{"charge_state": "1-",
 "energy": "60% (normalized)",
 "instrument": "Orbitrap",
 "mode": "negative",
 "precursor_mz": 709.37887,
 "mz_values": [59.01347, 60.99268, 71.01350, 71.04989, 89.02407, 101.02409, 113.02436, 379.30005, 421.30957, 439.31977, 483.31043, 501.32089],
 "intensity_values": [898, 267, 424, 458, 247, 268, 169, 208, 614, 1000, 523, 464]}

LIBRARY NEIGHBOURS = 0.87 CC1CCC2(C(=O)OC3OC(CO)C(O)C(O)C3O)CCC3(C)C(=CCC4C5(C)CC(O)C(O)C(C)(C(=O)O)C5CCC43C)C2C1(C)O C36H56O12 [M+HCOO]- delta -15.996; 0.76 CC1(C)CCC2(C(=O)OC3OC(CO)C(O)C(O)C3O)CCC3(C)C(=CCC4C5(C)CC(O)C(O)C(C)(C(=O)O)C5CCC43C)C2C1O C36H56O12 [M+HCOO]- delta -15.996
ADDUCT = [M+HCOO]-
FORMULA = C36H56O11
PRECURSOR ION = C37H57O13-
FRAGMENTS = 501.32089 C30H45O6-, 483.31043 C30H43O5-, 439.31977 C29H43O3-, 421.30957 C29H41O2-, 59.01347 C2H3O2-
CLASS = Lipids and lipid-like molecules > Prenol lipids > Terpene glycosides
NP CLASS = Terpenoids / Triterpenoids
SMILES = C1(O)CCC2(C)C(CCC3(C)C2CC=C2C4C(C(=O)OC5OC(CO)C(O)C(O)C5O)(CCC(C)C4(C)O)CCC23C)C1(C)C(=O)O
NAME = Ilexsaponin A1
